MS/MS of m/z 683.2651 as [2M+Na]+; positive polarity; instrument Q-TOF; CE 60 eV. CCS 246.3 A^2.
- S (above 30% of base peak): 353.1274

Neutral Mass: 330.1380
Formula: C18H19FN2O3
Fragments: 353.1274 C18H19FN2NaO3+
